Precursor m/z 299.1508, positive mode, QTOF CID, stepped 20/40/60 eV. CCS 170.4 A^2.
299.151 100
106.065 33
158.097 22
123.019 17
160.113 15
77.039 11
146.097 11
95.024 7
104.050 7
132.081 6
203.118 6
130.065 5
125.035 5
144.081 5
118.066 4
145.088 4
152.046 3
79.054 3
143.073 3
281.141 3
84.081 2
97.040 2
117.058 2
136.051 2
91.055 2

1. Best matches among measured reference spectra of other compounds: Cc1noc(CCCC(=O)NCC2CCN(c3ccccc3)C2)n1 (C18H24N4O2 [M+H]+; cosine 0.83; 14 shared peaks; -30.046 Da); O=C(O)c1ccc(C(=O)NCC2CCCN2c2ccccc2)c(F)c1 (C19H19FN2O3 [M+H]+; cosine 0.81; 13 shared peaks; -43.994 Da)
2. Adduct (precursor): [M+H]+
3. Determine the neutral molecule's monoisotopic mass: 298.1430
4. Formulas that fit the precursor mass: C11H21F3N4S (-1.3 ppm), C16H18N4O2 (+1.8 ppm), C16H26OS2 (+3.4 ppm), C13H22ClF3N2 (+3.9 ppm), C13H22N4O2S (-9.5 ppm); 28 CHNOPSFCl formulas within 10 ppm
5. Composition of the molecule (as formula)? C16H18N4O2
6. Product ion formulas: 160.113 C11H14N+, 158.097 C11H12N+, 123.019 C5H3N2O2+, 106.065 C7H8N+, 77.039 C6H5+
7. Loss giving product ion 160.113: C5H5N3O2
8. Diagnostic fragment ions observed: 77.039 = phenyl
9. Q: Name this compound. 6-oxo-N-[(1-phenylpyrrolidin-3-yl)methyl]-1,6-dihydropyridazine-3-carboxamide
10. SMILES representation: C1(CNC(=O)c2ccc(=O)[nH]n2)CCN(c2ccccc2)C1
